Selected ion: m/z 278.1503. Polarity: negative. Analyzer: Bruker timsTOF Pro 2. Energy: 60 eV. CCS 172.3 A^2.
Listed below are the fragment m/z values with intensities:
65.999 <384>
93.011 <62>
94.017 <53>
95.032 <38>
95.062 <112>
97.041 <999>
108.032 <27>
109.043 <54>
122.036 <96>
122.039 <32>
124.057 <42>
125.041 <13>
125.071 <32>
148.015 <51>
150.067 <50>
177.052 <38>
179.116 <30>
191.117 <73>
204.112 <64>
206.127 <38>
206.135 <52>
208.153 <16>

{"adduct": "[M-H]-", "formula": "C14H21N3O3", "precursor_ion": "C14H20N3O3-", "fragments": "97.041 C4H5N2O-; 95.062 C5H7N2-; 65.999 C3NO-", "groups": "carboxylic acid, amide, pyrazole", "name": "2-[N-cyclohexyl-1-(1-ethyl-1H-pyrazol-4-yl)formamido]acetic acid", "smiles": "CCn1cc(C(=O)N(CC(=O)O)C2CCCCC2)cn1"}
